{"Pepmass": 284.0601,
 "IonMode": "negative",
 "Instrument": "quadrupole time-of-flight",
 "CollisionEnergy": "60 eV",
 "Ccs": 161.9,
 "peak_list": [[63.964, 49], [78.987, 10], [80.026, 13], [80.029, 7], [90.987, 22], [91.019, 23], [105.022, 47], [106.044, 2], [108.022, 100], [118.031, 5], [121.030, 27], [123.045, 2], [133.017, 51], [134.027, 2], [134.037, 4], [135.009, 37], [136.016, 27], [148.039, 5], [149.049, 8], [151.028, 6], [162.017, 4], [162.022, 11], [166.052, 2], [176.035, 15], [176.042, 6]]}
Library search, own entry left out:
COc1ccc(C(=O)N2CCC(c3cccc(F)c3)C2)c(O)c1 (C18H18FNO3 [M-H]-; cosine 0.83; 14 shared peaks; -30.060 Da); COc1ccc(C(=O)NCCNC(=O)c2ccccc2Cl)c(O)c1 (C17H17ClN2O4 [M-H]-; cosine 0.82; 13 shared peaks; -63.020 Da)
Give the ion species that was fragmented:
[M-H]-
Formula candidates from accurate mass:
C12H15NO5S (+1.0 ppm), C16H7N5O (+8.1 ppm), C16H15NS2 (+9.8 ppm); 36 CHNOPSFCl formulas within 10 ppm
Empirical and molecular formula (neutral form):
C12H15NO5S
Interpret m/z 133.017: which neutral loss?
C5H11O3S
SMILES:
COc1ccc(C(=O)N2CCS(=O)(=O)CC2)c(O)c1
